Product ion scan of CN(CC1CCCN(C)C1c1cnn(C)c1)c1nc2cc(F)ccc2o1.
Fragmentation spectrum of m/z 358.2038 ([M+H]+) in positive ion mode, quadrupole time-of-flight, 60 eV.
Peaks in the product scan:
# big peaks [>30%]
179.0620 138.0353 95.0609
# mid-size peaks [5-30%]
111.0243 95.0295 135.0919 83.0294 152.0507 151.0432 108.0812 94.0655 151.0308 123.0355 120.0686
# small peaks [<5%]
119.0606 164.0382 110.0403 150.0352 77.0388 122.0404
CCS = 184.2
